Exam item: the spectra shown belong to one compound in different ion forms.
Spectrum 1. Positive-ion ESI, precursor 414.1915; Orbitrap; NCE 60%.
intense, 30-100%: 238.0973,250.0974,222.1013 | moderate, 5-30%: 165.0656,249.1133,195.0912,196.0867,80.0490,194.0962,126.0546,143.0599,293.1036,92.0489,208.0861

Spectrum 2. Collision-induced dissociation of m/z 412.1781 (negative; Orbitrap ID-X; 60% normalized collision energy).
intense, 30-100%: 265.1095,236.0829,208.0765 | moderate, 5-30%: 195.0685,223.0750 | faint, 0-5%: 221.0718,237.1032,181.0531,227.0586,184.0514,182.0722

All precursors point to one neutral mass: 413.1842 from 414.1915 as [M+H]+; 413.1854 from 412.1781 as [M-H]-.
Formula: C24H23N5O2. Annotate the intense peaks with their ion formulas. from the [M+H]+ precursor, 250.0974 C15H12N3O+, 249.1133 C15H13N4+, 238.0973 C14H12N3O+, 222.1013 C14H12N3+, 196.0867 C12H10N3+. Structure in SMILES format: c12nc3cc(-c4ccccc4)[nH]n3c(=O)c1CN(C(=O)Nc1cccc(CC)c1)CC2. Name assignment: N-(3-ethylphenyl)-9-oxo-2-phenyl-1,5,6,9-tetrahydropyrazolo[1,5-a]pyrido[4,3-d]pyrimidine-7(8H)-carboxamide.
